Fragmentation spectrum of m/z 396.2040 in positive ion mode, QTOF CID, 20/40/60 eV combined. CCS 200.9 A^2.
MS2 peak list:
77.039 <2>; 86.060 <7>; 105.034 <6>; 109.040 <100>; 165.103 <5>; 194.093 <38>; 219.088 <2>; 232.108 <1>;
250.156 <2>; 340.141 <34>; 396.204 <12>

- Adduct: [M+H]+
- Characteristic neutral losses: C4H8 (butene) to 340.141
- Based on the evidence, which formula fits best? C21H25N5O3
- Write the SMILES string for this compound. Cc1cc(C(=O)N2CCOCC2c2noc(-c3ccccc3)n2)nn1C(C)(C)C
